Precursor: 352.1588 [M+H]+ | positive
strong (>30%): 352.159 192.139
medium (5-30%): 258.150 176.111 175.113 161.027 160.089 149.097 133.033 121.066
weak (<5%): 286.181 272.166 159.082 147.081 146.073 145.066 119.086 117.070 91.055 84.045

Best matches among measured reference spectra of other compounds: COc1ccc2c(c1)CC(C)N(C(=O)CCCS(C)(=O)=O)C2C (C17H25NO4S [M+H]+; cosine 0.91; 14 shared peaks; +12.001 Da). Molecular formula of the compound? C18H25NO4S. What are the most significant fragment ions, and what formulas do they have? 258.150 C16H20NO2+; 192.139 C12H18NO+; 175.113 C12H15O+; 161.027 C6H9O3S+; 160.089 C11H12O+; 149.097 C10H13O+; 133.033 C5H9O2S+; 121.066 C8H9O+. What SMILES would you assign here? COc1ccc2c(c1)CC(C)N(C(=O)CC1CCS(=O)(=O)C1)C2C. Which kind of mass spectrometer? Bruker timsTOF Pro 2. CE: stepped 20/40/60 eV. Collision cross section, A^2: 183.3.
